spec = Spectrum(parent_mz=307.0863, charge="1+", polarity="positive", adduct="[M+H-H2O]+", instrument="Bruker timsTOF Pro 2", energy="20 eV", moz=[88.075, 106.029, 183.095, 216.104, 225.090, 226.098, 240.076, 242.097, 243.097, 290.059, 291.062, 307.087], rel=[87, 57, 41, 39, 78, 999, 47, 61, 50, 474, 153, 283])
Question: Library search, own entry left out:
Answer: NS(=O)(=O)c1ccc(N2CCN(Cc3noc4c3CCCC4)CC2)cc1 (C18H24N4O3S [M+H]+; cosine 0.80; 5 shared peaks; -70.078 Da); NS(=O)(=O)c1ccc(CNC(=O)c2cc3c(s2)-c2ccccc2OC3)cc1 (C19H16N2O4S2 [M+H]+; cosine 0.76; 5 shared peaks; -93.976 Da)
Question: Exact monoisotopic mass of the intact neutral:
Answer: 324.0892
Question: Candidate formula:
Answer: C13H16N4O4S
Question: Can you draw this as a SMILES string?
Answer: NS(=O)(=O)c1nc(C(=O)NCC(O)C2CC2)n2ccccc12
